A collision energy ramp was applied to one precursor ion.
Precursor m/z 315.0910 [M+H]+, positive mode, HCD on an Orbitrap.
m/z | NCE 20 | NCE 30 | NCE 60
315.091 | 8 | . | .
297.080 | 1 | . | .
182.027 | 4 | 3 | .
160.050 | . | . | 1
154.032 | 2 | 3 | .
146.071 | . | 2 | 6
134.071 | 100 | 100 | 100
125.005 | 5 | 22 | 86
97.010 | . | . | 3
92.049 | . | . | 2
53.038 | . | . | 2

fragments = 134.071 C7H8N3+, 125.005 C6H5OS+
formula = C15H14N4O2S
name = N-(1H-1,3-BENZODIAZOL-2-YL)-2-[(3-METHYLTHIOPHEN-2-YL)FORMAMIDO]ACETAMIDE
smiles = Cc1ccsc1C(=O)NCC(=O)Nc1nc2ccccc2[nH]1
